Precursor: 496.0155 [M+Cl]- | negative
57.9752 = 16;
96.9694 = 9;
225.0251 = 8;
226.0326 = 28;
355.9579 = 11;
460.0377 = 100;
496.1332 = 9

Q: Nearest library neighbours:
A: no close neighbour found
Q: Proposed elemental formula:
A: C18H15N5O6S2
Q: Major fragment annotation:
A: 460.0377 C18H14N5O6S2-
Q: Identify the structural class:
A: Benzene and substituted derivatives / Benzenesulfonamides
Q: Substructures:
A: amide; methoxy; nitro; sulfonamide; benzene ring; thiophene
Q: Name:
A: Necrosulfonamide
Q: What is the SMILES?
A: COc1nccnc1NS(=O)(=O)c1ccc(NC(=O)C=Cc2ccc([N+](=O)[O-])s2)cc1
Q: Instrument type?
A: Orbitrap ID-X
Q: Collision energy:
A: stepped or merged NCE 15/20/60
